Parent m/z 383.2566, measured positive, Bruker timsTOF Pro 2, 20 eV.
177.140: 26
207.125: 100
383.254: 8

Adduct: [M+H]+
Candidate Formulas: C17H38N2O5S (-2.1 ppm), C23H33F3O (+2.5 ppm), C21H30N6O (+3.2 ppm), C18H34N6OS (-5.6 ppm), C16H30F4N6 (+6.6 ppm); 37 CHNOPSFCl formulas within 10 ppm
Formula: C21H30N6O
Fragments: 207.125 C10H15N4O+; 177.140 C11H17N2+
Smiles: CN1CCN(C(=O)NCCc2nnc3n2CCCCC3)C(c2ccccc2)C1
Name: 4-methyl-2-phenyl-N-(2-{5H,6H,7H,8H,9H-[1,2,4]triazolo[4,3-a]azepin-3-yl}ethyl)piperazine-1-carboxamide
